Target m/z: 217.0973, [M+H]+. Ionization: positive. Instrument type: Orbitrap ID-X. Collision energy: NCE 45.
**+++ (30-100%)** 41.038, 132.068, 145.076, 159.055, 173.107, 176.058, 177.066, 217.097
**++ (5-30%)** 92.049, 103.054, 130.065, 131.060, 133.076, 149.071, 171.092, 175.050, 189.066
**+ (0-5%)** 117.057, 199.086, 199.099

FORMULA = C12H12N2O2
PRECURSOR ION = C12H13N2O2+
RDBE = 8
SMILES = Cc1nc2cc(C(=O)O)ccc2n1C1CC1
